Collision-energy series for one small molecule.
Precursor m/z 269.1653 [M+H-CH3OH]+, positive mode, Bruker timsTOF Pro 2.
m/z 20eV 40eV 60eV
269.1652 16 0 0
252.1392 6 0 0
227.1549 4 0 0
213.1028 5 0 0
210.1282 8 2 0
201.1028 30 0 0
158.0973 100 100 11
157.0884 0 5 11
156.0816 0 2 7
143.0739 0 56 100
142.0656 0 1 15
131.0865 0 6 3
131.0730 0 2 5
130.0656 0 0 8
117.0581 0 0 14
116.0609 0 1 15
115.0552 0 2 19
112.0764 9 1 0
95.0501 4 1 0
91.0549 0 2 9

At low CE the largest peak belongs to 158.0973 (C11H12N+); by high CE, 143.0739 (C10H9N+) is largest.
Elemental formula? C18H24N2O2
Give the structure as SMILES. COC1(CC(=O)NCCc2c[nH]c3c(C)cccc23)CCC1
